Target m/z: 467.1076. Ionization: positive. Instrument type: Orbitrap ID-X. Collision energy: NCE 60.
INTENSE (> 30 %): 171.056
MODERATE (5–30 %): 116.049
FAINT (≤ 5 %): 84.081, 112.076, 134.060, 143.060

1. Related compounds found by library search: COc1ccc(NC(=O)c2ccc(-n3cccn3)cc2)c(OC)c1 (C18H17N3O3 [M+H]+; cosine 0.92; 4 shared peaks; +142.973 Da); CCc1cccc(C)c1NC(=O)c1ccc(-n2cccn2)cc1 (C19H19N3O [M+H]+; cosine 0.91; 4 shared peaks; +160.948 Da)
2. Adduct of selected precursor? [M+H]+
3. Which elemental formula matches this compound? C23H23BrN4O2
4. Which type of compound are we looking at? Piperidines / N-acylpiperidines
5. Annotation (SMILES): Cc1cc(Br)ccc1NC(=O)C1CCN(C(=O)c2cccn2-c2cccnc2)CC1
6. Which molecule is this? N-(4-BROMO-2-METHYLPHENYL)-1-[1-(PYRIDIN-3-YL)-1H-PYRROLE-2-CARBONYL]PIPERIDINE-4-CARBOXAMIDE
